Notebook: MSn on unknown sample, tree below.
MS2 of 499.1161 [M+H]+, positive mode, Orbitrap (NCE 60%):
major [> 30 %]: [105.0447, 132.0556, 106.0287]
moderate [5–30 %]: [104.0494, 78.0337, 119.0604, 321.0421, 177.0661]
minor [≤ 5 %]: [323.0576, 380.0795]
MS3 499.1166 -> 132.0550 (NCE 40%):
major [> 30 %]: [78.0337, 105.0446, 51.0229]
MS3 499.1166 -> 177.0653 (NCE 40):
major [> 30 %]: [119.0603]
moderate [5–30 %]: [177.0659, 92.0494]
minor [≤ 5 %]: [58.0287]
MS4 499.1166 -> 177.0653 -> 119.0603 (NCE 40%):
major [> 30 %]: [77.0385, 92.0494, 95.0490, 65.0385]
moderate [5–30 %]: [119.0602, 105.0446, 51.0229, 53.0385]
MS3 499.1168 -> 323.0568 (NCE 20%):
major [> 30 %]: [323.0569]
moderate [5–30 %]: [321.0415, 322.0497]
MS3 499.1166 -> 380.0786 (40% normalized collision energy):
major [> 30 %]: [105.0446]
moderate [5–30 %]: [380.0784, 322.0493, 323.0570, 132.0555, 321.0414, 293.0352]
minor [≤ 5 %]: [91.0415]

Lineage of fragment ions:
C23H18F3N6O2S+ -(C14H9F3N4S)-> C9H9N2O2+ -(C2H2O2)-> C7H7N2+
C23H18F3N6O2S+ -(C9H8N2O2)-> C14H10F3N4S+
C23H18F3N6O2S+ -(C7H5NO)-> C16H13F3N5OS+
Formula	C23H17F3N6O2S
Smiles	O=C(CSc1nnc(-c2ccncc2)n1-c1cccc(C(F)(F)F)c1)NC(=O)Nc1ccccc1
